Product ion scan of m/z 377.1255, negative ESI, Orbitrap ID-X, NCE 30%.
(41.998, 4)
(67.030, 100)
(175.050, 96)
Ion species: [M-H]-
Determine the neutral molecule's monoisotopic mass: 378.1328
Formula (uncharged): C20H18N4O4
Q: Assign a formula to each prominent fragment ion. 67.030 C3H3N2-, 41.998 CNO-
Diagnostic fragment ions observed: 41.998 = cyanate
Which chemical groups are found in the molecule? carbamate, benzene ring, pyrazole
Inferred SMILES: O=C(N=C(NC(=O)OCc1ccccc1)n1cccn1)OCc1ccccc1
